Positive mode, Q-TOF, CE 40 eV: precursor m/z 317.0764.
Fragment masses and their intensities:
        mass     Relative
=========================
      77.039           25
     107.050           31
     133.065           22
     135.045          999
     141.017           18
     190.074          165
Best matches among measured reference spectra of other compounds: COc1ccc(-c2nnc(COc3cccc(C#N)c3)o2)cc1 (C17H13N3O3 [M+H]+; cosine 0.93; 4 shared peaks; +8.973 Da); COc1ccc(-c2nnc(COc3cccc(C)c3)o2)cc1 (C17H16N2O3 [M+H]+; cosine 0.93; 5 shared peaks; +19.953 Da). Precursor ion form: [M+H]+. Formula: C16H13FN2O2S. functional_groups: methoxy, thioether, benzene ring, aryl fluoride. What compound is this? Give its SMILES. c1(OC)ccc(-c2nnc(CSc3ccc(F)cc3)o2)cc1.
